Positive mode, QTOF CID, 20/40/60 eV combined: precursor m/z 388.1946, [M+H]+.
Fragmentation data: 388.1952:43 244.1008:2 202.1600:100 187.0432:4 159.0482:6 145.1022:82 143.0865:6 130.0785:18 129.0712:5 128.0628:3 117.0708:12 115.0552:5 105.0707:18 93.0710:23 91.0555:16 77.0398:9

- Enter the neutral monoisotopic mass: 387.1868
- Main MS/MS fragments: 202.1600 C14H20N+; 145.1022 C11H13+; 130.0785 C10H10+; 117.0708 C9H9+; 105.0707 C8H9+; 93.0710 C7H9+; 91.0555 C7H7+; 77.0398 C6H5+
- Which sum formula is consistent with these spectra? C22H29NO3S
- How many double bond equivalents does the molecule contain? 9
- Library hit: N-cyclopropyl-N-[3-(2-methylphenyl)cyclobutyl]-6,6-dioxo-6lambda6-thiaspiro[2.5]octane-1-carboxamide
- Which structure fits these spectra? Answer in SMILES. Cc1ccccc1C1CC(N(C(=O)C2CC23CCS(=O)(=O)CC3)C2CC2)C1
